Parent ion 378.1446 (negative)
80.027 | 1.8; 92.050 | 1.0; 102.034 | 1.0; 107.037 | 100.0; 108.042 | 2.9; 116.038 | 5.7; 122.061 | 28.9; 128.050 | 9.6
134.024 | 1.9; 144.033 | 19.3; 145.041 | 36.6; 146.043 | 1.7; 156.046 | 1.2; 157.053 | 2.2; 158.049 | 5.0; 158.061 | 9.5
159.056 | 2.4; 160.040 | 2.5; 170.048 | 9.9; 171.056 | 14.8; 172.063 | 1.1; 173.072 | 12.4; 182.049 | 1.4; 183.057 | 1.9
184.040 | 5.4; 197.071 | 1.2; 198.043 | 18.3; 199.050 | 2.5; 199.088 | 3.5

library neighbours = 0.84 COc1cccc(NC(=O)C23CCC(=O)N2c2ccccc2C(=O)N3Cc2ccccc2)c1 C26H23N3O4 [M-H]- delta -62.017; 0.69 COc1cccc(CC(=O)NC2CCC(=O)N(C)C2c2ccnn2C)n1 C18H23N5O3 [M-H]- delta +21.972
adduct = [M-H]-
formula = C21H21N3O4
smiles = c1ccc2c(c1)N1C(=O)CCC1(C(=O)Nc1cccc(OC)c1)N(CC)C2=O
name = 4-ethyl-N-(3-methoxyphenyl)-1,5-dioxo-1H,2H,3H,3aH,4H,5H-pyrrolo[1,2-a]quinazoline-3a-carboxamide
instrument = Bruker timsTOF Pro 2
collision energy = 60 eV
ccs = 189.7
